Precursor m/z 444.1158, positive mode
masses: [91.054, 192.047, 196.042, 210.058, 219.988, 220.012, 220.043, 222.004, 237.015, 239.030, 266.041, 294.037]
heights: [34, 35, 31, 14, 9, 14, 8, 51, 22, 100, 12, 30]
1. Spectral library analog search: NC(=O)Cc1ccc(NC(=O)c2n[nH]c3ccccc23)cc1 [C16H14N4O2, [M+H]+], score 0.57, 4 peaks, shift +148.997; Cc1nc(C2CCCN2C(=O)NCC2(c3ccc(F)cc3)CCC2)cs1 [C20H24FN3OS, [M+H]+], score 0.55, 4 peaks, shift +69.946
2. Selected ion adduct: [M+H]+
3. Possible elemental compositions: C20H21N5O3S2 (-0.1 ppm), C19H23ClFN3O4S (+0.8 ppm), C20H16ClF2N7O (+2.8 ppm), C11H28Cl2FN7O2S2 (-4.9 ppm); 142 CHNOPSFCl formulas within 5 ppm
4. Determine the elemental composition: C20H21N5O3S2
5. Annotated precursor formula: C20H22N5O3S2+
6. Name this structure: N-{[(3-amino-4-oxo-3,4,5,6,7,8-hexahydro[1]benzothieno[2,3-d]pyrimidin-2-yl)sulfanyl]acetyl}-N'-benzylurea
7. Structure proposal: C(=O)(NCc1ccccc1)NC(=O)CSc1nc2sc3c(c2c(=O)n1N)CCCC3
8. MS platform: Orbitrap ID-X
9. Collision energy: NCE 60%
